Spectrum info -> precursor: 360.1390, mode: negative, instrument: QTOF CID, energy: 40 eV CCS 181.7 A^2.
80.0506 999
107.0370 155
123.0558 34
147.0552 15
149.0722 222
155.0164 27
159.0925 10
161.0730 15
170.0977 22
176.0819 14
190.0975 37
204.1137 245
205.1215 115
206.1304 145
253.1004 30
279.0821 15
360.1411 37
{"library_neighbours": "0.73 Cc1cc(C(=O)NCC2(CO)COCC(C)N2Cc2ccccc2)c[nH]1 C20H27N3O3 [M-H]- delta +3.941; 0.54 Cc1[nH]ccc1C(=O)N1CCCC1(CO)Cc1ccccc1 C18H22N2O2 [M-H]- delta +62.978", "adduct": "[M-H]-", "candidate_formulas": "C18H23N3O3S (+0.7 ppm), C15H22ClF2N5O (-5.0 ppm), C10H28ClN7OS2 (-6.2 ppm); 76 CHNOPSFCl formulas within 10 ppm", "formula": "C18H23N3O3S", "rdbe": "9", "smiles": "N1(S(=O)(=O)Cc2ccccc2)CCC(NC(=O)c2cc[nH]c2C)CC1"}
